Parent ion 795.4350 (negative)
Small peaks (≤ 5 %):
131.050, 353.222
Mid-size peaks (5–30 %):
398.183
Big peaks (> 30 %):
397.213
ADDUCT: [2M-H]-
FORMULA: C23H30N2O4
FRAGMENTS: 397.213 C23H29N2O4-, 131.050 C9H7O-
SMILES: O=C(O)c1ccccc1CCC(=O)N1CCC2(CC1)CC2C(=O)N1CCCCC1
INSTRUMENT: Bruker timsTOF Pro 2
COLLISION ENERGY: 20/40/60 eV combined
CCS: 277.4
